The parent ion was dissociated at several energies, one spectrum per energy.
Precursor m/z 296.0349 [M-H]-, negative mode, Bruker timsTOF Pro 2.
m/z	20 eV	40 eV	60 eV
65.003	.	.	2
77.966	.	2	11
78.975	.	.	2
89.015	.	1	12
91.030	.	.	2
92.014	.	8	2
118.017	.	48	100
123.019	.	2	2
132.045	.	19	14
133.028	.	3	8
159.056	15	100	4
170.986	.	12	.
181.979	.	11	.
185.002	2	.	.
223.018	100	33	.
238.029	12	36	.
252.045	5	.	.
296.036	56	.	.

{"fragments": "238.029 C9H8N3O3S-; 223.018 C9H7N2O3S-; 181.979 C6H2N2O3S-; 159.056 C9H7N2O-; 89.015 C5HN2-; 77.966 NO2S-", "formula": "C11H11N3O5S", "name": "2-{3-cyclopropyl-[1,2]oxazolo[5,4-b]pyridine-5-sulfonamido}acetic acid", "smiles": "O=C(O)CNS(=O)(=O)c1cnc2onc(C3CC3)c2c1"}
